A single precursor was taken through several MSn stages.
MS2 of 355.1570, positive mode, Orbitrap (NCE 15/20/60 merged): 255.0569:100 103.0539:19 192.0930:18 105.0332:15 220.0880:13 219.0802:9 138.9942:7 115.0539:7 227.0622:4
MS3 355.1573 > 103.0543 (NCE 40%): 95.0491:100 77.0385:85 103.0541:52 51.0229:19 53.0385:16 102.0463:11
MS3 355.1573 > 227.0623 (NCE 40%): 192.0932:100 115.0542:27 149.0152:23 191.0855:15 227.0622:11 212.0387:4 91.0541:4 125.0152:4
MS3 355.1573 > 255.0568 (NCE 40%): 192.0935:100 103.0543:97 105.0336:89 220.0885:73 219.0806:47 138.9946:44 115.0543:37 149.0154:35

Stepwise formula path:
C21H24ClN2O+ -(C13H17ClN2O)-> C8H7+
C21H24ClN2O+ -(C6H12N2O)-> C15H12Cl+
C21H24ClN2O+ -(C5H12N2)-> C16H12ClO+
1. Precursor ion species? [M+H]+
2. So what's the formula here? C21H23ClN2O
3. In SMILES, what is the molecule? CN1CCN(C2=C(c3ccccc3)CCOc3cc(Cl)ccc32)CC1
4. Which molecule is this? 1-(8-chloro-4-phenyl-2,3-dihydro-1-benzoxepin-5-yl)-4-methylpiperazine
